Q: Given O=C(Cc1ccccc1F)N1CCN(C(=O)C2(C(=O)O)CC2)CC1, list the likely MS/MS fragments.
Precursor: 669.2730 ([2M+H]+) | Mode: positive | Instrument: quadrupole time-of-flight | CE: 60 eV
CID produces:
- Intense (over 30%): 199.1092	181.0964 [C9H13N2O2+]	223.1228 [C15H15N2+]	87.0927 [C4H11N2+]
- Moderate (5 to 30%): 163.0862 [C9H11N2O+]	136.0751 [C8H10NO+]	113.0241	95.0131 [C5H3O2+]
Ion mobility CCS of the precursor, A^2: 242.4
